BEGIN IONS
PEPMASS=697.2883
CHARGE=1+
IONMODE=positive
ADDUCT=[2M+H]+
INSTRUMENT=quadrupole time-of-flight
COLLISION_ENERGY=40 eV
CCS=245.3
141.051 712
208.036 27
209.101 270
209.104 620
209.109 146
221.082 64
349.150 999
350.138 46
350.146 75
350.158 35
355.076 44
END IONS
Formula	C17H18F2N4O2
Smiles	CC(NC(=O)C(=O)NC1CCc2[nH]ncc2C1)c1ccc(F)c(F)c1
